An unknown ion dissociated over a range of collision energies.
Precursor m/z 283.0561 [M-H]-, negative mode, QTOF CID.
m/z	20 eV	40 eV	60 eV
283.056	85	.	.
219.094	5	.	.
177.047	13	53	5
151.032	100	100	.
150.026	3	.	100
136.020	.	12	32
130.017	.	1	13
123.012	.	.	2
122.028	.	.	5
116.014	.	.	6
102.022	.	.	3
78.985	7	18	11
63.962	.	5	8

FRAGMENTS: 177.047 C9H6FN2O-, 151.032 C7H4FN2O-, 136.020 C7H3FNO-, 130.017 C7H2N2O-, 78.985 CH3O2S-
FORMULA: C12H13FN2O3S
SMILES: CC1CS(=O)(=O)CC1Nc1nc2ccc(F)cc2o1
NAME: rac-(3R,4S)-3-[(6-fluoro-1,3-benzoxazol-2-yl)amino]-4-methyl-1lambda6-thiolane-1,1-dione
